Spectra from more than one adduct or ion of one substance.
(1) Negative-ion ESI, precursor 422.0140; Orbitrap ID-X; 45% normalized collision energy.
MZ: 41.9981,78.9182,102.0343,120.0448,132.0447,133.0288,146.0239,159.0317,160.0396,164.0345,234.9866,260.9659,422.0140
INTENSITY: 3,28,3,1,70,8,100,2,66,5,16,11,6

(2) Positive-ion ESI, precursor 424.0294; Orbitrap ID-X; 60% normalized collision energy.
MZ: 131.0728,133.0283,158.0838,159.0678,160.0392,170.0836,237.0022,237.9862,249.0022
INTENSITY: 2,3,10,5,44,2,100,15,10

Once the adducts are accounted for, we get 423.0213 from 422.0140 as [M-H]-; 423.0221 from 424.0294 as [M+H]+.
FORMULA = C20H14BrN3O3
FRAGMENTS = from the [M-H]- precursor, 234.9866 C10H8BrN2-; 160.0396 C9H6NO2-; 146.0239 C8H4NO2-; 132.0447 C8H6NO-; 78.9182 Br-
SMILES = Cc1cc(NC(=O)CN2C(=O)c3ccccc3C2=O)c2cc(Br)ccc2n1
